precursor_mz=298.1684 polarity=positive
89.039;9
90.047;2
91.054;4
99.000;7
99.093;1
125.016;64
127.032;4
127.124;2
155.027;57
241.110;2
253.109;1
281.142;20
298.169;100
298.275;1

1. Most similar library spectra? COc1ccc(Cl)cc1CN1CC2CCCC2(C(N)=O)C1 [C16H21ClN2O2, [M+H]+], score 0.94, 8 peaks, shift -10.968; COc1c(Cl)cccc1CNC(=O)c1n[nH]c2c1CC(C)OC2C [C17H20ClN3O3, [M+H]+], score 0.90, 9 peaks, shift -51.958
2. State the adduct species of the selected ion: [M+H]+
3. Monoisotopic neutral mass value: 297.1608
4. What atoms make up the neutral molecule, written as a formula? C15H24ClN3O
5. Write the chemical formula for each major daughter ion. 281.142 C15H22ClN2O+, 155.027 C8H8ClO+, 125.016 C7H6Cl+
6. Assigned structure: COc1ccc(Cl)cc1CN1CCN(CCCN)CC1
7. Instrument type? Bruker timsTOF Pro 2
8. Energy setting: 20/40/60 eV combined
9. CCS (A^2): 175.3
